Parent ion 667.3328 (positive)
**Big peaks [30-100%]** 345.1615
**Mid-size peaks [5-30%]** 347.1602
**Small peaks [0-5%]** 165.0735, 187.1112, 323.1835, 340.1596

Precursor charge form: [2M+Na]+. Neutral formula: C17H26N2O2S. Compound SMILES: CCSc1ccc(C(C)NC(=O)NCC2CCC(O)C2)cc1. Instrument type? Bruker timsTOF Pro 2. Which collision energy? 40 eV. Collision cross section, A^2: 256.5.
